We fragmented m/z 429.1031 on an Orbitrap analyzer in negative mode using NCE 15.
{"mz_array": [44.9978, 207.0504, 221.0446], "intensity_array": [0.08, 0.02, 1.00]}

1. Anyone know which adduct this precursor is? [M+HCOO]-
2. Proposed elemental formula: C17H20O10
3. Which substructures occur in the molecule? alcohol; methoxy; glycoside; benzene ring
4. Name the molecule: Calycanthoside
5. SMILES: COc1cc2ccc(=O)oc2c(OC)c1OC1OC(CO)C(O)C(O)C1O
6. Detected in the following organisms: Eleutherococcus senticosus, Salsola laricifolia, Artemisia minor
